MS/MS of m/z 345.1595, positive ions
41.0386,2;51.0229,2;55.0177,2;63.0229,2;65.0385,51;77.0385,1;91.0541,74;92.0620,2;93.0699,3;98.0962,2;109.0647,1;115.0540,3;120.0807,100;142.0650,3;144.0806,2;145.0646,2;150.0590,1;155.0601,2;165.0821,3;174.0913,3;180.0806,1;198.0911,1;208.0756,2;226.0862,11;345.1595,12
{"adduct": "[M+H]+", "neutral_mass": "344.1525", "formula": "C22H20N2O2", "fragments": "226.0862 C14H12NO2+; 142.0650 C10H8N+; 120.0807 C8H10N+; 115.0540 C9H7+; 93.0699 C7H9+; 91.0541 C7H7+", "smiles": "Cc1ccccc1N1CC(C(=O)Nc2ccc3ccccc3c2)CC1=O", "instrument": "Orbitrap ID-X, MSn scans merged into one pseudo-MS2", "collision_energy": "stepped or merged NCE 20/30/40/60"}
